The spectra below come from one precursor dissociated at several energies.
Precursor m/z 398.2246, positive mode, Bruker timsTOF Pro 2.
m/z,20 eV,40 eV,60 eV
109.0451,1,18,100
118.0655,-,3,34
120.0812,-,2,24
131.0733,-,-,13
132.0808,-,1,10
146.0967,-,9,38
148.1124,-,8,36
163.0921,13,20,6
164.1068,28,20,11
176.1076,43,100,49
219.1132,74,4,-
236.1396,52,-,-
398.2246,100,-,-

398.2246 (C23H29FN3O2+) rules the low-energy spectrum, and 109.0451 (C7H6F+) rules the high-energy one.
How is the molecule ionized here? [M+H]+
Formula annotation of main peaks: 236.1396 C12H18N3O2+; 219.1132 C12H15N2O2+; 164.1068 C10H14NO+; 163.0921 C11H12F+; 148.1124 C10H14N+; 146.0967 C10H12N+; 131.0733 C9H9N+; 120.0812 C8H10N+
What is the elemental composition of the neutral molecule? C23H28FN3O2
Putative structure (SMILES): O=C(NCc1ccccc1N1CCOCC1)NC1(c2ccc(F)cc2)CCCC1
Which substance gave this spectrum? 3-[1-(4-fluorophenyl)cyclopentyl]-1-{[2-(morpholin-4-yl)phenyl]methyl}urea
